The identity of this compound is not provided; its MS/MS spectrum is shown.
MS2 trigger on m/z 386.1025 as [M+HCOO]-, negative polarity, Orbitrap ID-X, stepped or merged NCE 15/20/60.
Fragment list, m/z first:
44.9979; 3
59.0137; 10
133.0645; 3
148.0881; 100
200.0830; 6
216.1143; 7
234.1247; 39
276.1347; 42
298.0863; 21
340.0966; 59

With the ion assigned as [M+HCOO]-, the free molecule has mass 386.1025 - 44.9982 = 341.1043.
Even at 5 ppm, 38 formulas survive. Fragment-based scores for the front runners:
C14H19N3O5S -0.7 ppm, 100%
C9H18Cl2FN9 -1.0 ppm, 93%
C9H20ClN7O3S +1.8 ppm, 100%
C13H17FN5O3P -3.0 ppm, 93%
C15H20FN3OS2 +3.3 ppm, 100%
Coverage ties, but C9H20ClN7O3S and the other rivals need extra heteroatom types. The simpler C14H19N3O5S is right (-0.7 ppm; RDBE 7).
Fragment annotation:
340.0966 C14H18N3O5S-, loss of formic acid from the adduct (CH2O2)
298.0863 C12H16N3O4S-, loss of C3H4O3
276.1347 C14H18N3O3-, loss of CH2O4S
234.1247 C12H16N3O2-, loss of C3H4O5S
216.1143 C12H14N3O-, loss of C3H6O6S
148.0881 C8H10N3-, loss of C7H10O7S
59.0137 C2H3O2-, loss of C13H17N3O5S; acetate or sugar cross-ring ion
Here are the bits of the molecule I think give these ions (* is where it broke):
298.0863 *OC(C)(C)C(=O)Nc1ccc2c(c1)N(C)S(=O)(=O)N2C
276.1347 *N(C)c1ccc(NC(=O)C(C)(C)OC(C)=O)cc1N(*)C
59.0137 *OC(C)=O
Our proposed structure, CC(=O)OC(C)(C)C(=O)Nc1ccc2c(c1)N(C)S(=O)(=O)N2C, matches the formula C14H19N3O5S.
